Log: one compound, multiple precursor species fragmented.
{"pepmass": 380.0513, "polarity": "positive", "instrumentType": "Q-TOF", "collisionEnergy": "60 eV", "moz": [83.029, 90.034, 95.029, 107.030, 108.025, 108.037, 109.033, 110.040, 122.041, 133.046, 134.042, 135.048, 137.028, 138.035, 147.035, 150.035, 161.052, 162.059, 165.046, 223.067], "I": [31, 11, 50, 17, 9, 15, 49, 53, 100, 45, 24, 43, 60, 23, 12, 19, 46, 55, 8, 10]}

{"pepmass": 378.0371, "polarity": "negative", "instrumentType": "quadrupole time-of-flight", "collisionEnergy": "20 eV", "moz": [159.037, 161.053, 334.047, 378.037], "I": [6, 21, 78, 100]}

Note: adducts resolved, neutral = 379.0440 from 380.0513 as [M+H]+; 379.0444 from 378.0371 as [M-H]-.
Formula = C16H11F2N3O4S
Fragments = from the [M-H]- precursor, 334.047 C15H10F2N3O2S-, 159.037 C9H4FN2-
Smiles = O=C(O)c1cc(F)ccc1NS(=O)(=O)c1cnn(-c2ccccc2F)c1
